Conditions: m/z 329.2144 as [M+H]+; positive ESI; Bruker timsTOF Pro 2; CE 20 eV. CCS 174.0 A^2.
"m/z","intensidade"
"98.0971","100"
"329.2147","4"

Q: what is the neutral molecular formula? C19H25FN4
Main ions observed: 98.0971 C6H12N+
Structural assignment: Cc1ccc(F)c(CN(Cc2cncnc2)C2CCCNCC2)c1
Putative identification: N-[(2-fluoro-5-methylphenyl)methyl]-N-[(pyrimidin-5-yl)methyl]azepan-4-amine
